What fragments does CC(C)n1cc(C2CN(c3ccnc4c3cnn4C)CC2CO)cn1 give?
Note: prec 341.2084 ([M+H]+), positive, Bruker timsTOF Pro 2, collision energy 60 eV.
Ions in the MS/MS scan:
data:
  - [161.083, 999, "C8H9N4+"]
  - [133.065, 238]
  - [299.162, 128, "C15H19N6O+"]
  - [132.060, 90]
  - [149.083, 83, "C7H9N4+"]
  - [187.099, 56, "C10H11N4+"]
CCS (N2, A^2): 190.0
